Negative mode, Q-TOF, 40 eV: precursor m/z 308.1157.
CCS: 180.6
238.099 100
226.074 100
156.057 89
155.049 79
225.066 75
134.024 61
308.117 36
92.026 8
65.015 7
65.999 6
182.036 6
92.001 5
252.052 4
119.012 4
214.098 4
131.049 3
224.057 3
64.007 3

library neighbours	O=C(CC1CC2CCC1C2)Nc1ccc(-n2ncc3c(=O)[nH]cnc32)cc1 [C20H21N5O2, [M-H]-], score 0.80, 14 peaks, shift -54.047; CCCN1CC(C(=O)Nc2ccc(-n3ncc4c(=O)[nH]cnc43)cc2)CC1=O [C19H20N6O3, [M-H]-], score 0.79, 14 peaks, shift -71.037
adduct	[M-H]-
formula	C16H15N5O2
fragments	252.052 C12H6N5O2-, 226.074 C11H8N5O-, 155.049 C11H7O-, 131.049 C9H7O-
smiles	CC1CC1C(=O)Nc1ccc(-n2ncc3c(=O)[nH]cnc32)cc1
